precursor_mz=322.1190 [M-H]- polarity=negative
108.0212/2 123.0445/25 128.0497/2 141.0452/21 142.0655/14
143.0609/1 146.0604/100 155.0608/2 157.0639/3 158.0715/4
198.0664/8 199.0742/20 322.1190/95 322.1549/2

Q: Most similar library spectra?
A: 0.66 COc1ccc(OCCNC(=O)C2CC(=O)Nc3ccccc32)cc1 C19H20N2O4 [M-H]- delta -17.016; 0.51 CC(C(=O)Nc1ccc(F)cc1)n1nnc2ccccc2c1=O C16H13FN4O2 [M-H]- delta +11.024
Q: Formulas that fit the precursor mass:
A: C13H26ClN3S2 (+1.9 ppm), C18H17N3O3 (-2.2 ppm), C11H17N9OS (-4.3 ppm); 21 CHNOPSFCl formulas within 5 ppm
Q: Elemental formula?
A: C18H17N3O3
Q: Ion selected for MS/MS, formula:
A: C18H16N3O3-
Q: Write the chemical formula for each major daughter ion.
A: 199.0742 C11H9N3O-; 198.0664 C11H8N3O-; 158.0715 C9H8N3-; 141.0452 C9H5N2-; 123.0445 C7H7O2-
Q: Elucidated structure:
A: COc1ccccc1OCC(=O)NN=Cc1c[nH]c2ccccc12
Q: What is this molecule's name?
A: N'-[(E)-1H-indol-3-ylmethylidene]-2-(2-methoxyphenoxy)acetohydrazide
Q: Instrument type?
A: Orbitrap ID-X
Q: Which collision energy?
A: NCE 20%
